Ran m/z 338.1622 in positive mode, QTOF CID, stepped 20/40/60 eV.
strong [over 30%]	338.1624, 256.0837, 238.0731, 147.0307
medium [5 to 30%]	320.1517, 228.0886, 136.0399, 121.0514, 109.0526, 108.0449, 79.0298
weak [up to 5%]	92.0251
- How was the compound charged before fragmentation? [M+H]+
- Give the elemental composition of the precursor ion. C18H20N5O2+
- m/z 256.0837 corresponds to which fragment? C12H10N5O2+
- Give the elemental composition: C18H19N5O2
- Detected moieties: amide; benzene ring; pyrimidine
- SMILES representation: O=C(Nc1ccc(OC2CCCCC2)cc1)c1nc2ncccn2n1
